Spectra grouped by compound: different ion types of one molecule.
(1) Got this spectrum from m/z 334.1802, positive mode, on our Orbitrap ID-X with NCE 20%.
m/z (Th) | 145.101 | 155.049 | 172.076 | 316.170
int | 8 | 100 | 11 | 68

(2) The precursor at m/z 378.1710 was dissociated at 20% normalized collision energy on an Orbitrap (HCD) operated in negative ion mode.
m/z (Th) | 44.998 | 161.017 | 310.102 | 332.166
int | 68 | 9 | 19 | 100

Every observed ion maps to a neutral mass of 333.1729 from 334.1802 as [M+H]+, 333.1728 from 378.1710 as [M+HCOO]-.
FORMULA	C22H23NO2
FRAGMENTS	from the [M+HCOO]- precursor, 332.166 C22H22NO2-
SMILES	CC(O)(CCc1ccccc1)CNC(=O)c1cccc2ccccc12
